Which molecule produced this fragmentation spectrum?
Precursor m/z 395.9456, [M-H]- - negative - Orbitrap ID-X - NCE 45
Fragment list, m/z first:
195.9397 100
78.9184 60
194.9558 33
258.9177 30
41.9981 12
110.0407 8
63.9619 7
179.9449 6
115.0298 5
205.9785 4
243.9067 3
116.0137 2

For [M-H]- the neutral molecule weighs 395.9456 + 1.0073 = 396.9529.
Elemental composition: C14H9BrFN3O3S, -0.8 ppm, RDBE 11.
Consistent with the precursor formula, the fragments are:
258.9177 C7H4BrN2O2S-, loss of C7H4FNO
110.0407 C6H5FN-, loss of C8H3BrN2O3S
78.9184 Br-, loss of C14H8FN3O3S; bromide
63.9619 O2S-, loss of C14H8BrFN3O
41.9981 CNO-, loss of C13H8BrFN2O2S; cyanate
Substructure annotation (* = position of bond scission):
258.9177 *NS(=O)(=O)c1cc(Br)cc(C#N)c1
110.0407 *Cc1ccc(F)cn1
ID: c1nc(CC(=O)NS(=O)(=O)c2cc(Br)cc(C#N)c2)ccc1F  FORMULA: C14H9BrFN3O3S
